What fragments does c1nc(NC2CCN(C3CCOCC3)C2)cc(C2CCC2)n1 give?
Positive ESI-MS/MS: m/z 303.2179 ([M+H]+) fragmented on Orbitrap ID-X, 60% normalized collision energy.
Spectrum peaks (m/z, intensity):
(67.0542, 0.319) C5H7+;
(70.0650, 1.000) C4H8N+;
(82.0650, 0.364) C5H8N+;
(84.0807, 0.273) C5H10N+;
(110.0964, 0.664) C7H12N+;
(174.1027, 0.585) C10H12N3+;
(191.1292, 0.271) C10H15N4+;
(275.1871, 0.490) C15H23N4O+
